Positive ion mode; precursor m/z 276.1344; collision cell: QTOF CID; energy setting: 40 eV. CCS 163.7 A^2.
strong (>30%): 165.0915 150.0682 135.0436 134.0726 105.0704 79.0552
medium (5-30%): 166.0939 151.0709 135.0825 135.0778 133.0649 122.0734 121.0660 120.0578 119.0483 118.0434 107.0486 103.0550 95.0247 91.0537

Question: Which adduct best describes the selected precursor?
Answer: [M+H]+
Question: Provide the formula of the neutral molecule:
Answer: C14H17N3O3
Question: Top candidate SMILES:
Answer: COc1ccc(CCNC(=O)c2cc[nH]n2)cc1OC
Question: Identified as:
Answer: N-[2-(3,4-dimethoxyphenyl)ethyl]-1H-pyrazole-3-carboxamide
